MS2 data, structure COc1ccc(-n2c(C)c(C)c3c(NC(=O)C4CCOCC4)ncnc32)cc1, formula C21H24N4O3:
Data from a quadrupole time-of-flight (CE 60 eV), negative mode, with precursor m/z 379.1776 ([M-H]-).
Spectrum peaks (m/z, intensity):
mz: 93.0354 y: 0.09 | mz: 118.0311 y: 0.12 | mz: 131.0503 y: 0.04 | mz: 159.0695 y: 0.05 | mz: 186.0536 y: 0.10 | mz: 187.0628 y: 0.06 | mz: 237.0783 y: 0.77 | mz: 251.0919 y: 0.06 |
mz: 252.1038 y: 0.30 | mz: 264.0651 y: 0.81 | mz: 279.0884 y: 1.00 | mz: 290.1322 y: 0.04
CCS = 204.8
